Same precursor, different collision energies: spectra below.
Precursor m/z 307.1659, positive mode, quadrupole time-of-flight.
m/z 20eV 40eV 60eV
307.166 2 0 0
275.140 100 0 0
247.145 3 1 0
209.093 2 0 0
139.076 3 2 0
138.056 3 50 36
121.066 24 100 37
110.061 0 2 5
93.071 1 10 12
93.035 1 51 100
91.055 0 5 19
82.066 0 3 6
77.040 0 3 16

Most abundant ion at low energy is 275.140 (C15H19N2O3+); at high energy it is 93.035 (C6H5O+).
{"adduct": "[M+H]+", "fragments": "275.140 C15H19N2O3+, 138.056 C7H8NO2+, 121.066 C8H9O+, 93.071 C7H9+, 93.035 C6H5O+, 91.055 C7H7+, 77.040 C6H5+", "formula": "C16H22N2O4", "smiles": "COC(=O)C1C2CCC(C2)C1NC(=O)c1ncoc1C(C)C"}
